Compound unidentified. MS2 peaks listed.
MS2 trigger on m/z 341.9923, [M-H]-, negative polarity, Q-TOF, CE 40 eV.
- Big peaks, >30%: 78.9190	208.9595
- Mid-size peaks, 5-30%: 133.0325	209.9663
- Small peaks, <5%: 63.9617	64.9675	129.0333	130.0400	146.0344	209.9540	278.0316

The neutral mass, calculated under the [M-H]- assumption, is 341.9923 + 1.0073 = 342.9996 Da.
Allowing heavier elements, C12H14BrN3O2S fits at +1.7 ppm (RDBE 7).
Going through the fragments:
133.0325 C5H9O2S-, loss of C7H4BrN3
78.9190 Br-, loss of C12H13N3O2S; bromide
63.9617 O2S-, loss of C12H13BrN3
Best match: N-{4-bromo-1H-pyrrolo[2,3-c]pyridin-5-yl}pent-4-ene-1-sulfonamide (C12H14BrN3O2S), SMILES C=CCCCS(=O)(=O)Nc1ncc2[nH]ccc2c1Br
